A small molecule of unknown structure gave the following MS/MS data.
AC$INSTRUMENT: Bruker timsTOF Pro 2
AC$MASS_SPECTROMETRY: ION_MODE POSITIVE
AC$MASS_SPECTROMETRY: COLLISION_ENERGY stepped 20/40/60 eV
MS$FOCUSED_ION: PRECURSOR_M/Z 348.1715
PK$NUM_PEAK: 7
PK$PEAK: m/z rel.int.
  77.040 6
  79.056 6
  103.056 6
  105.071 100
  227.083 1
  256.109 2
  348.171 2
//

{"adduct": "[M+H]+", "formula": "C21H21N3O2", "smiles": "Cc1ccc(CN2CC(c3nc(-c4ccc(C)cc4)no3)CC2=O)cc1", "name": "4-[3-(4-methylphenyl)-1,2,4-oxadiazol-5-yl]-1-[(4-methylphenyl)methyl]pyrrolidin-2-one"}
